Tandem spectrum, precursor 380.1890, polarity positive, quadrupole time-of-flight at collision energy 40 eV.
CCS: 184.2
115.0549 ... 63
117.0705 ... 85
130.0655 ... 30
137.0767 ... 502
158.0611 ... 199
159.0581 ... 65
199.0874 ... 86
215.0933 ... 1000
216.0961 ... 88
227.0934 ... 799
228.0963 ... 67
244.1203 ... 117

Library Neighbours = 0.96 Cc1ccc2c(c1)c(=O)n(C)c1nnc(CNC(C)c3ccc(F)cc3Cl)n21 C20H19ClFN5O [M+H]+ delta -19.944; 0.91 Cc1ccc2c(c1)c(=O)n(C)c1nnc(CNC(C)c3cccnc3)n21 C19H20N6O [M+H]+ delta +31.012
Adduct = [M+H]+
Formula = C21H22FN5O
Smiles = Cc1ccc2c(c1)c(=O)n(C)c1nnc(CNC(C)c3ccc(C)c(F)c3)n21
